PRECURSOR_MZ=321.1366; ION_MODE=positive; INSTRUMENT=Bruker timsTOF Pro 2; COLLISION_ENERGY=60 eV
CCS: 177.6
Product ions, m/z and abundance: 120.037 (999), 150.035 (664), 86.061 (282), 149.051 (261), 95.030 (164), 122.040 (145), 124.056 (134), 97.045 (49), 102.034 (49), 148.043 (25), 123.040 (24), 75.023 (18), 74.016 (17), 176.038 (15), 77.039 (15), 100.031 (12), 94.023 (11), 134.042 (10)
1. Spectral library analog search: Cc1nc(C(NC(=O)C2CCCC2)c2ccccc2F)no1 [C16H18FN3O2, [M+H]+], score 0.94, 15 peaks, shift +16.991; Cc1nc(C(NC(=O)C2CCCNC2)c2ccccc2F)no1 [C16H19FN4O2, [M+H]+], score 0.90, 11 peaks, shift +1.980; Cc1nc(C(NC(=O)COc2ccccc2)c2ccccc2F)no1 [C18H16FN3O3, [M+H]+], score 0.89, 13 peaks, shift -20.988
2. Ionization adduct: [M+H]+
3. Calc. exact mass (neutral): 320.1285
4. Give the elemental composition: C15H17FN4O3
5. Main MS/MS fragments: 150.035 C8H5FNO+, 149.051 C8H6FN2+, 124.056 C7H7FN+, 122.040 C7H5FN+, 102.034 C7H4N+, 97.045 C6H6F+, 95.030 C6H4F+, 86.061 C4H8NO+
6. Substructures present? amide, secondary amine, benzene ring, morpholine, aryl fluoride
7. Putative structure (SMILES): C1CNCC(C(=O)NC(c2noc(C)n2)c2ccccc2F)O1
8. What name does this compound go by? N-[(2-fluorophenyl)(5-methyl-1,2,4-oxadiazol-3-yl)methyl]morpholine-2-carboxamide
